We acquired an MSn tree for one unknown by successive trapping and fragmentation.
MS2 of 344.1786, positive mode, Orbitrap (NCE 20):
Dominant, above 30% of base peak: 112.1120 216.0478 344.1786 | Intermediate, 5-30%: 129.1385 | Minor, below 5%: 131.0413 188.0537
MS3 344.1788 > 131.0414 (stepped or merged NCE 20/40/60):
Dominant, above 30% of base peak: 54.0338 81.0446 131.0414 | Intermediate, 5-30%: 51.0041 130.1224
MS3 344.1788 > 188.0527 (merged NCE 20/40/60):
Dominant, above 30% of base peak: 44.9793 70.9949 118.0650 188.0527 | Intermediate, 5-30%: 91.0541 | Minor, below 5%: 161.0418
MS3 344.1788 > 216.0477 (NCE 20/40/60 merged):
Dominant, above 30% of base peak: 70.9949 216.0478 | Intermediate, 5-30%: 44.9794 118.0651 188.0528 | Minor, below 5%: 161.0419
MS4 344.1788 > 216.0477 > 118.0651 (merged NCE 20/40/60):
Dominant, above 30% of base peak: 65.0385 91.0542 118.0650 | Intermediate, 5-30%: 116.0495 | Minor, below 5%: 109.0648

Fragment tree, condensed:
C19H26N3OS+ -(C8H16N2O)-> C11H10NS+
C19H26N3OS+ -(C7H16N2)-> C12H10NOS+
Adduct	[M+H]+
Formula	C19H25N3OS
Smiles	CN1CCC(CNC(=O)Cc2csc(-c3ccc(C)cc3)n2)CC1
